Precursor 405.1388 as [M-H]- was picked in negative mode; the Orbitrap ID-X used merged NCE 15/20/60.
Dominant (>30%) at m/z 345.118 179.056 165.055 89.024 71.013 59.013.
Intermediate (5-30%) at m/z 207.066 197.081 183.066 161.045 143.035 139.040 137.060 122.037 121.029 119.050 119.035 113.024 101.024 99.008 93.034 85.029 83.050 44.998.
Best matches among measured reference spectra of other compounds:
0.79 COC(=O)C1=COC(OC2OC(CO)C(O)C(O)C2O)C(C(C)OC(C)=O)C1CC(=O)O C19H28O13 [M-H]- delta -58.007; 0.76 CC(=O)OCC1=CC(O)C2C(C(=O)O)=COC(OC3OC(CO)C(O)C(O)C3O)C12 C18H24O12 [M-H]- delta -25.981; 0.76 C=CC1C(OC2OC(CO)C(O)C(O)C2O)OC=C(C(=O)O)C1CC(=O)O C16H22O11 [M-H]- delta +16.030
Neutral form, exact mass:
406.1475
Formula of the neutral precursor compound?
C17H26O11
Based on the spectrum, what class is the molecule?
Lipids and lipid-like molecules > Prenol lipids > Terpene glycosides
Classification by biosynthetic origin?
Terpenoids > Monoterpenoids
Any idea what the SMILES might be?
CC(=O)OC1(C)CC(O)C2(O)C=COC(OC3OC(CO)C(O)C(O)C3O)C12
Compound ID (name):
8-O-Acetylharpagide
Occurrence, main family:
Lamiaceae
